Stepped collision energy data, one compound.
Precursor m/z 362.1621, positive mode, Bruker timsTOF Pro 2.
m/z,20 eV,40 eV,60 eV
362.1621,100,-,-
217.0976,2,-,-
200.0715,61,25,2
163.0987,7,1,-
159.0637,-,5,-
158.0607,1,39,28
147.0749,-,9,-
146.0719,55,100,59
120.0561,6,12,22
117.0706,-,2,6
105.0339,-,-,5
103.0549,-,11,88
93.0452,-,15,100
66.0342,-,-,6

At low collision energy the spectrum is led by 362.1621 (C20H20N5O2+); at high energy, 93.0452 (C5H5N2+) takes over.
{"adduct": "[M+H]+", "fragments": "200.0715 C12H10NO2+, 158.0607 C10H8NO+, 146.0719 C8H8N3+, 120.0561 C6H6N3+, 93.0452 C5H5N2+", "formula": "C20H19N5O2", "smiles": "CC(NC(=O)CCc1ncc(-c2ccccc2)o1)c1nnc2ccccn12"}
